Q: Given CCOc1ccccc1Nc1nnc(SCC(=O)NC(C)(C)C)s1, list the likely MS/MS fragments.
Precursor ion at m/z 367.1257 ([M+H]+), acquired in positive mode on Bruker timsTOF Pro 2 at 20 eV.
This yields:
{"productMz": [294.0375, 296.0334, 311.0637, 313.0600, 367.1265],
 "h": [100, 10, 30, 4, 29],
 "ion": ["C12H12N3O2S2+", "", "C12H15N4O2S2+", "", "C16H23N4O2S2+"]}
CCS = 193.2
